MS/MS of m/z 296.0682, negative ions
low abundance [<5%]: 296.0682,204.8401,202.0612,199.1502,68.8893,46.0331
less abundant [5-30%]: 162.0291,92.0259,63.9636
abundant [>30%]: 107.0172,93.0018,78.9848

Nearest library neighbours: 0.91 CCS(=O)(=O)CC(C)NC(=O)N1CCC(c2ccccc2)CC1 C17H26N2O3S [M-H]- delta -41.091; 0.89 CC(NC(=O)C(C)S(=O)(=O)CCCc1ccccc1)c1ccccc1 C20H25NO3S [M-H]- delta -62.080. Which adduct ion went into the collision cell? [M-H]-. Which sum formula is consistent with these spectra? C10H14F3N3O2S. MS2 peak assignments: 162.0291 C5H3F3N3-; 107.0172 C3H7O2S-; 93.0018 C2H5O2S-; 78.9848 CH3O2S-; 63.9636 O2S-. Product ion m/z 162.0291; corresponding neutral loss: C5H10O2S. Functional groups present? sulfone; pyrimidine; trifluoromethyl. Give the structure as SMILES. CCS(=O)(=O)CC(C)Nc1nccc(C(F)(F)F)n1. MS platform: Bruker timsTOF Pro 2. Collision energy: 20/40/60 eV combined. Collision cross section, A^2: 172.3.
